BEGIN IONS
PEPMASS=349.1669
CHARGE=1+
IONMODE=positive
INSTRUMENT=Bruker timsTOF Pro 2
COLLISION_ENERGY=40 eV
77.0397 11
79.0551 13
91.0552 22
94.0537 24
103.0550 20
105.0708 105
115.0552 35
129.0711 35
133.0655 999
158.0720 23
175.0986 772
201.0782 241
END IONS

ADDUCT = [M+H]+
DIAGNOSTIC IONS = 91.0552 = benzyl/tropylium
FORMULA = C20H20N4O2
RDBE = 13
GROUPS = amide; benzene ring; pyridine; pyrazole
SMILES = Cc1cc(NC(=O)CC2OCCc3ccccc32)n(-c2ccccn2)n1
